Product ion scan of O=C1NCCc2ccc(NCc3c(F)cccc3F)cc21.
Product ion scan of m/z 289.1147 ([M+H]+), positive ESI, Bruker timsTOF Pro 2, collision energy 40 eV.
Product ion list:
HIGH, >30% | 127.036
MID, 5-30% | 132.081 246.109
LOW, <5% | 162.079
CCS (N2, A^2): 161.9
